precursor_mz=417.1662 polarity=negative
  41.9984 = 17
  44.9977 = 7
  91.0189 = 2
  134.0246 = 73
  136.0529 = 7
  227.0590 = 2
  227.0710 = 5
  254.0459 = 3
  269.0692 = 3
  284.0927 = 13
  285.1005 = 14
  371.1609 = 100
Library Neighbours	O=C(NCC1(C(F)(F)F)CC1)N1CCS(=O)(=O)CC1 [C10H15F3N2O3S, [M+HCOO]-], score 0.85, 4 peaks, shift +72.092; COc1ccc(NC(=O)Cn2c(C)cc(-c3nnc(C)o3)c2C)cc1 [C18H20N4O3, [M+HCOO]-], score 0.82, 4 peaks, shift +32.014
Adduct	[M+HCOO]-
Neutral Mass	372.1685
Candidate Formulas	C20H24N2O5 (-1.4 ppm), C15H33ClN2O2S2 (+2.1 ppm), C11H26F2N8S2 (-2.7 ppm), C14H29ClN2O7 (+4.5 ppm); 36 CHNOPSFCl formulas within 5 ppm
Formula	C20H24N2O5
Precursor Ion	C21H25N2O7-
Fragments	371.1609 C20H23N2O5-; 285.1005 C16H15NO4-; 284.0927 C16H14NO4-; 134.0246 C7H4NO2-; 41.9984 CNO-
Smiles	COc1cc(C(=O)Nc2cccc(OCC(=O)N(C)C)c2)cc(OC)c1C
Instrument	Orbitrap ID-X, MSn scans merged into one pseudo-MS2
Collision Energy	NCE 15/20/40/60 merged
